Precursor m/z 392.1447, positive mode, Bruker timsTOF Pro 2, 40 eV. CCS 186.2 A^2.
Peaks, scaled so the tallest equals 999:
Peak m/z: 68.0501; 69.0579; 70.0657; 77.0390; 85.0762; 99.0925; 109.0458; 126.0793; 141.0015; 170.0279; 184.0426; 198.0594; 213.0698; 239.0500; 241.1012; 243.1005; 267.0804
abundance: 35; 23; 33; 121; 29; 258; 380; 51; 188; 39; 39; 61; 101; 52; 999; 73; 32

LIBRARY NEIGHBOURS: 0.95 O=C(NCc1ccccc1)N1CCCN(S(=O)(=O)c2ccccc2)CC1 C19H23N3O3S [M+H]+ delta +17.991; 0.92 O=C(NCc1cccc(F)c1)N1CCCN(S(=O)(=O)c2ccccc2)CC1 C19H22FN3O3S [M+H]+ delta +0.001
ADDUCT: [M+H]+
NEUTRAL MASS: 391.1366
CANDIDATE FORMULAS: C10H23ClFN7O6 (-2.1 ppm), C19H22FN3O3S (+2.1 ppm), C27H21NS (-5.2 ppm); 121 CHNOPSFCl formulas within 10 ppm
FORMULA: C19H22FN3O3S
DIAGNOSTIC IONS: 109.0458 = fluorobenzyl, 77.0390 = phenyl
SMILES: c1cc(F)ccc1CNC(=O)N1CCCN(S(=O)(=O)c2ccccc2)CC1
